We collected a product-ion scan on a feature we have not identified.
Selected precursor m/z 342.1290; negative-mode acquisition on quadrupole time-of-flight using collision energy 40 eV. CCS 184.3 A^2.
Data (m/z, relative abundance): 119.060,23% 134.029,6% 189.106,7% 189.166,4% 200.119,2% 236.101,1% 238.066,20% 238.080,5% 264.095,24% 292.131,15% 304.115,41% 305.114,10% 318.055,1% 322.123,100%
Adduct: [M-H]-
Formula: C15H22FN3O3S
Smiles: O=S(=O)(NCC1CC1)c1ccc(N2CCCC(F)(CO)C2)nc1
